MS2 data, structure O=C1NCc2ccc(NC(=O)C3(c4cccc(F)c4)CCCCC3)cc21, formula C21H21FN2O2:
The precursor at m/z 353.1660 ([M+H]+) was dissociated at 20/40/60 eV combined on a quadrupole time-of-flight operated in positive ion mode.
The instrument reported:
# s, 30-100%
353.1670; 109.0455
# m, 5-30%
149.0714; 135.0613; 177.1083; 81.0705; 106.0660; 175.0508
# w, 0-5%
147.0562; 148.0637; 132.0447; 123.0611; 120.0449; 83.0296; 79.0548
Collision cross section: 194.7
